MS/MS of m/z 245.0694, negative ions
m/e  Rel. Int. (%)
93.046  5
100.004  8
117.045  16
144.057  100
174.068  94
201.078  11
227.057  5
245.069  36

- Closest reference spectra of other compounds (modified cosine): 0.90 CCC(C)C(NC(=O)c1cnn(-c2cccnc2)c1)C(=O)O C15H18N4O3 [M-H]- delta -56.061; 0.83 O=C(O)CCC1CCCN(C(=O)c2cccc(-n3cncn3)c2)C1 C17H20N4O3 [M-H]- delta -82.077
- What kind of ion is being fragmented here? [M-H]-
- Molecular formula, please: C11H10N4O3
- Fragmentation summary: 201.078 C10H9N4O-, 174.068 C9H8N3O-, 144.057 C8H6N3-
- Structural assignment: O=C(O)CNC(=O)c1cnn(-c2cccnc2)c1
- Which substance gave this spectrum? 2-{[1-(pyridin-3-yl)-1H-pyrazol-4-yl]formamido}acetic acid
- Instrument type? Bruker timsTOF Pro 2
- CE: 20 eV
- Collision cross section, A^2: 161.8
